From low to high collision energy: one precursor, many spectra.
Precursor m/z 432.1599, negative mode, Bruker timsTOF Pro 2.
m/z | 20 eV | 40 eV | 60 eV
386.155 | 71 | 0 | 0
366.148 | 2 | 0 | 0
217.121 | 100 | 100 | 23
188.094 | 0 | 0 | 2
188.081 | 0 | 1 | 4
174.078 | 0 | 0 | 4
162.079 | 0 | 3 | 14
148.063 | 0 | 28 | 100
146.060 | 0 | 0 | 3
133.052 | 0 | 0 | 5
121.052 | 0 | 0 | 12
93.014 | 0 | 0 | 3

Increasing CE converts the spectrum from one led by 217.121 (C10H13N6-) to one led by 148.063 (C6H6N5-).
1. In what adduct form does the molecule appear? [M+HCOO]-
2. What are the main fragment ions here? 386.155 C18H18F2N7O-; 217.121 C10H13N6-; 162.079 C7H8N5-; 148.063 C6H6N5-; 121.052 C5H5N4-
3. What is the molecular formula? C18H19F2N7O
4. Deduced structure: Cn1ncc2c(N3CCN(C(=O)NCc4ccc(F)cc4F)CC3)ncnc21
